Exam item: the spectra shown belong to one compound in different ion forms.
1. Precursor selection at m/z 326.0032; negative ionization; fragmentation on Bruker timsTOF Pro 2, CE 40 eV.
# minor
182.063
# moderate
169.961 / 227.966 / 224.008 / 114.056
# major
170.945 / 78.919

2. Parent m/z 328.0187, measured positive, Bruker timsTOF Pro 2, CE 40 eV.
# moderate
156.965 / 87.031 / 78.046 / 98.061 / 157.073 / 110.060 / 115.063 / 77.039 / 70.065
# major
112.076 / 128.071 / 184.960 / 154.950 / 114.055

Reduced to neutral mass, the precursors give 327.0105 from 326.0032 as [M-H]-; 327.0114 from 328.0187 as [M+H]+.
Which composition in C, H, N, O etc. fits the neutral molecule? C13H14BrNO4
Major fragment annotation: from the [M-H]- precursor, 227.966 C8H7BrNO2-, 224.008 C10H11BrN-, 170.945 C6H4BrO-, 114.056 C5H8NO2-, 78.919 Br-
What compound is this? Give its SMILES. O=C(COc1cccc(Br)c1)N1CCC(C(=O)O)C1
